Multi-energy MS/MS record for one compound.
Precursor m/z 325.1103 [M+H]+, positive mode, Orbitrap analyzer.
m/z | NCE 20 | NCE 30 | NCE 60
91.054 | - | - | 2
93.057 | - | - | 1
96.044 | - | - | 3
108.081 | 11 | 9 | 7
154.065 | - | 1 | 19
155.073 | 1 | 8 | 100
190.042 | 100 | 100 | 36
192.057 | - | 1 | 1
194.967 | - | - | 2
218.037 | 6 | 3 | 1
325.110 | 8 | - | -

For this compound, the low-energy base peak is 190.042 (C11H9ClN+) and the high-energy base peak is 155.073 (C11H9N+).
fragments	190.042 C11H9ClN+, 155.073 C11H9N+, 154.065 C11H8N+, 108.081 C7H10N+
formula	C19H17ClN2O
smiles	Cc1ccccc1NC(=O)Cc1cccn1-c1ccc(Cl)cc1
